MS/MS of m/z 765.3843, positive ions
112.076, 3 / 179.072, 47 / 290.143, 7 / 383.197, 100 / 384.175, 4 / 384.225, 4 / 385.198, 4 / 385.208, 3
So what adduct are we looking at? [2M+H]+. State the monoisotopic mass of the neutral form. 382.1893. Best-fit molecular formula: C22H26N2O4. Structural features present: amide; methoxy; benzene ring; piperidine. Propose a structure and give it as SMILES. COc1cc(C(=O)N2CCC(C(=O)Nc3ccccc3)CC2)cc(OC)c1C. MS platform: Bruker timsTOF Pro 2. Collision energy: 40 eV. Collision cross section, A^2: 287.7.
